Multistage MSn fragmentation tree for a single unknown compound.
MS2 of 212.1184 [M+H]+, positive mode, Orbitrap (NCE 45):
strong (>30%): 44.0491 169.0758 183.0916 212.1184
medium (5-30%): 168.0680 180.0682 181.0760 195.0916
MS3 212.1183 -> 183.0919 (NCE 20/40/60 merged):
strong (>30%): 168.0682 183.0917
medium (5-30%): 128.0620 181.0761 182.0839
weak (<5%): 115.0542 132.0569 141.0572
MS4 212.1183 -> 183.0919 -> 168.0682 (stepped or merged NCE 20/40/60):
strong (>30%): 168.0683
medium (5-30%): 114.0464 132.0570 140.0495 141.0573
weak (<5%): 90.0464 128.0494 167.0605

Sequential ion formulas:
C13H14N3+ -(CH3N)-> C12H11N2+ -(CH3)-> C11H8N2+
From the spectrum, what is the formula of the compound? C13H13N3. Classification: Organoheterocyclic compounds / Benzazepines. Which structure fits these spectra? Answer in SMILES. c1cnc2cc3c(cc2n1)C1CNCC3C1. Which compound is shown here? Varenicline.
